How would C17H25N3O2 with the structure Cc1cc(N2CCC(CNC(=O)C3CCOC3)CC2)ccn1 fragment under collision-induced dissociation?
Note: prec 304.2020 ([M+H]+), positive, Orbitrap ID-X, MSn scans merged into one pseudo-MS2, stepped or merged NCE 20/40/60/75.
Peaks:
42.0338 [62] C2H4N+
51.0229 [122] C4H3+
65.0385 [124] C5H5+
66.0463 [162] C5H6+
67.0415 [84] C4H5N+
78.0337 [104] C5H4N+
92.0494 [167] C6H6N+
93.0572 [769] C6H7N+
94.0650 [540] C6H8N+
121.0759 [693] C7H9N2+
122.0837 [178] C7H10N2+
135.0915 [83] C8H11N2+
146.0963 [78] C10H12N+
189.1385 [999] C12H17N2+
206.1652 [400] C12H20N3+
304.2021 [927] C17H26N3O2+
